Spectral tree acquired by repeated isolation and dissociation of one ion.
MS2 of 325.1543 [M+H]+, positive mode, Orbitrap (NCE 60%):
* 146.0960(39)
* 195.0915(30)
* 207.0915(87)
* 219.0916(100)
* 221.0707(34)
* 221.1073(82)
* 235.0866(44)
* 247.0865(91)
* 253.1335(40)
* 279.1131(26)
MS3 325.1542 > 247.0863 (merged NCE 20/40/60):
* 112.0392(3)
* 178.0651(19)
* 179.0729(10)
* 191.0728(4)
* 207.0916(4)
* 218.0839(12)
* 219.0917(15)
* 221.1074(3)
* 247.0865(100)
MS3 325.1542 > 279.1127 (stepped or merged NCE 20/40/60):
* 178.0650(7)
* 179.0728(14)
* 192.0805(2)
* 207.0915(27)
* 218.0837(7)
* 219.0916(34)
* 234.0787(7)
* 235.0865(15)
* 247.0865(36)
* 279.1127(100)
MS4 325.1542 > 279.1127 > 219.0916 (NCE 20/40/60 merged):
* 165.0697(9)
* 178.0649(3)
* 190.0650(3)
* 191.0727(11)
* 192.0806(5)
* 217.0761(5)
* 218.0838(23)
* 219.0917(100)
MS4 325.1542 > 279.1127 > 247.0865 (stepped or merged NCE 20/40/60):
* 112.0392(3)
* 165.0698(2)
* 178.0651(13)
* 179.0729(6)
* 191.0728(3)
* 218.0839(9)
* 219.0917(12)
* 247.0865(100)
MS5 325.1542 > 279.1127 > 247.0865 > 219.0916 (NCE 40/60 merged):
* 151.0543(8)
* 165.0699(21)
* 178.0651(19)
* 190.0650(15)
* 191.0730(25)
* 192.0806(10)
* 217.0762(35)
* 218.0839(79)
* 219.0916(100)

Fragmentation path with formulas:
C19H21N2O3+ -(C3H10O2)-> C16H11N2O+
C19H21N2O3+ -(C2H6O)-> C17H15N2O2+ -(C2H4O2)-> C15H11N2+
C19H21N2O3+ -(C2H6O)-> C17H15N2O2+ -(CH4O)-> C16H11N2O+ -(CO)-> C15H11N2+
1. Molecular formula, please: C19H20N2O3
2. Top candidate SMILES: CCOC(=O)c1cnc2c(ccc3ccccc32)c1NCCOC
